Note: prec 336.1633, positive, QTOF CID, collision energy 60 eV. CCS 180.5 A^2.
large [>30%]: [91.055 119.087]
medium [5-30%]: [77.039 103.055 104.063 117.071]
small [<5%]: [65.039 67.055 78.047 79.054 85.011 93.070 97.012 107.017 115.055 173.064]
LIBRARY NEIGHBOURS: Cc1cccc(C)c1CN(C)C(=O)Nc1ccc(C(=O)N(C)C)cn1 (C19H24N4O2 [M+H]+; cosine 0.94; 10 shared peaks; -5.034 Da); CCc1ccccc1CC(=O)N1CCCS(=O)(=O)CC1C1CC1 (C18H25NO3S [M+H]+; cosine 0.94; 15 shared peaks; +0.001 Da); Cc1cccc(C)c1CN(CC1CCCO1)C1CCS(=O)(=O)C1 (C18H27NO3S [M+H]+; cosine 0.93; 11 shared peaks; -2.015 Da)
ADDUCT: [M+H]+
CANDIDATE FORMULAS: C11H25N7OS2 (-0.5 ppm), C18H25NO3S (+1.5 ppm), C15H26FNO4S (-1.9 ppm), C11H25F3N3O3P (-7.6 ppm), C14H21N7OS (+9.5 ppm); 38 CHNOPSFCl formulas within 10 ppm
FORMULA: C18H25NO3S
FRAGMENTS: 119.087 C9H11+; 117.071 C9H9+; 104.063 C8H8+; 103.055 C8H7+; 91.055 C7H7+
DIAGNOSTIC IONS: 91.055 = benzyl/tropylium, 77.039 = phenyl
SMILES: CCc1cccc(CC(=O)N2CCCS(=O)(=O)CC2C2CC2)c1
